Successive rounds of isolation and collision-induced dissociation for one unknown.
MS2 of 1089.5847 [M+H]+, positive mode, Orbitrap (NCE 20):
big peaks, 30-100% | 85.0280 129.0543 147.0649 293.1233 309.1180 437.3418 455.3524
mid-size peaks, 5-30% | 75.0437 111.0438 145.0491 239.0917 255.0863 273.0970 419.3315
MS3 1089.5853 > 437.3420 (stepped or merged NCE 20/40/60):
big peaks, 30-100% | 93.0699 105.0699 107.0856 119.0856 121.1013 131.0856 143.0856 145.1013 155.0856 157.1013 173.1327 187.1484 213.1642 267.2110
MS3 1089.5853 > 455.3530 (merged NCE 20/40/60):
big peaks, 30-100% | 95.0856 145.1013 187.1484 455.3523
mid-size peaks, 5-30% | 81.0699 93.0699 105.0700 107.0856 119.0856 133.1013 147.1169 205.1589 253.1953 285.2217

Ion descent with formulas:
C54H89O22+ -(C24H44O20)-> C30H45O2+
C54H89O22+ -(C24H42O19)-> C30H47O3+
formula: C54H88O22
smiles: CC1OC(OC2C(CO)OC(OC3C(O)C(CO)OC(OC4CCC5(C)C(CCC6(C)C5C=CC57OCC8(CCC(C)(C)CC85)C(O)CC67C)C4(C)CO)C3OC3OC(C)C(O)C(O)C3O)C(O)C2O)C(O)C(O)C1O
